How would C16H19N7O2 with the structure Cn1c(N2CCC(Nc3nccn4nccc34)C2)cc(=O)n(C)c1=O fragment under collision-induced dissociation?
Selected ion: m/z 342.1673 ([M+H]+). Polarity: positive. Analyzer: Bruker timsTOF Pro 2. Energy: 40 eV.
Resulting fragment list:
82.0292;2
94.0655;6
132.0562;7
135.0671;2
151.0872;9
159.0671;100
168.0758;3
172.0741;3
173.0827;7
185.0824;7
187.0986;37
204.1244;5
208.1075;14
230.1038;18
254.1048;5
342.1678;4
CCS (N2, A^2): 180.8
